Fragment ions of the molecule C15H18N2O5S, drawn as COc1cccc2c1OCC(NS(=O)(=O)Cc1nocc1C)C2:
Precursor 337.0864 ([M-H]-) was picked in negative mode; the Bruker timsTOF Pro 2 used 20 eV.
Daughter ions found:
mz 98.0606 intensity 15 / mz 111.0560 intensity 4 / mz 148.0527 intensity 19 / mz 163.0762 intensity 17 / mz 174.0563 intensity 8 / mz 175.0182 intensity 20 / mz 176.0703 intensity 5 / mz 178.0876 intensity 6 / mz 241.0401 intensity 3 / mz 242.0507 intensity 5 / mz 273.1245 intensity 15 / mz 337.0854 intensity 100
CCS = 188.9
